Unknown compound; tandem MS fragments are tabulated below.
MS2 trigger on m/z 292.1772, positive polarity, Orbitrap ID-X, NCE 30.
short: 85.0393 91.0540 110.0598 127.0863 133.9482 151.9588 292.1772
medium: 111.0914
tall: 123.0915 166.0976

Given [M+H]+, one obtains M = 292.1772 - 1.0073 = 291.1699 Da.
Searched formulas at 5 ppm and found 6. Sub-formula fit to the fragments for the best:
C14H21N5O2 +1.4 ppm, 97%
C11H22FN5O3 -2.6 ppm, 75%
C9H22ClN9 +4.3 ppm, 92%
C12H26N3O3P -4.3 ppm, 75%
C13H26ClN3O2 -4.9 ppm, 11%
C14H21N5O2 accounts for m/z 110.0598 as C6H8NO+, something the runner-up C9H22ClN9 cannot do.
Fragment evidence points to C14H21N5O2; deviation +1.4 ppm, 7 rings plus double bonds.
Major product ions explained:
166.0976 C8H12N3O+, loss of C6H10N2O
123.0915 C7H11N2+, loss of C7H11N3O2
111.0914 C6H11N2+, loss of C8H11N3O2
110.0598 C6H8NO+, loss of C8H14N4O
Annotated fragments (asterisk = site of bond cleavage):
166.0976 *C(=O)NCc1c(C)nn(C)c1C
123.0915 *Cc1c(C)nn(C)c1C
111.0914 *c1c(C)nn(C)c1C
110.0598 *c1c(C)noc1CC
The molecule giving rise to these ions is CCc1onc(C)c1NC(=O)NCc1c(C)nn(C)c1C (C14H21N5O2).
